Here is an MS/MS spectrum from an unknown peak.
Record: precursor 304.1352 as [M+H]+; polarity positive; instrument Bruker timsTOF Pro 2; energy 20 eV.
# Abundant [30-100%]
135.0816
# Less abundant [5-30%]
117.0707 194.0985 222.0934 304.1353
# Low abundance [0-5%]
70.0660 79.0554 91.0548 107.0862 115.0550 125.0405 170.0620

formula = C17H18FNO3
smiles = Cc1ccc(C2CCCN2C(=O)COc2ccccc2F)o1
